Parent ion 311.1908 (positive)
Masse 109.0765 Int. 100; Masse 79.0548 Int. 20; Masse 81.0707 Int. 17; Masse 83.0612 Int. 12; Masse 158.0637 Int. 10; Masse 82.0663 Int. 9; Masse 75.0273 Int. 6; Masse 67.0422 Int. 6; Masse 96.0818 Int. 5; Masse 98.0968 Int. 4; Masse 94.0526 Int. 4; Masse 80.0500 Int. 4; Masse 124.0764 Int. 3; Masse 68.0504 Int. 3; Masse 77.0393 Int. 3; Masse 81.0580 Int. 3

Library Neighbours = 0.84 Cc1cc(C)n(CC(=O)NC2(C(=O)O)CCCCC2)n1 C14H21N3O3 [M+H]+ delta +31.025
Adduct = [M+H]+
Neutral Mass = 310.1827
Formula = C15H26N4OS
Precursor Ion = C15H27N4OS+
Fragments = 109.0765 C6H9N2+; 81.0707 C6H9+; 79.0548 C6H7+
Smiles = CCSC1CCCCN(C(=O)NC(C)c2cnn(C)c2)C1
Instrument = Bruker timsTOF Pro 2
Collision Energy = 60 eV
Ccs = 175.4
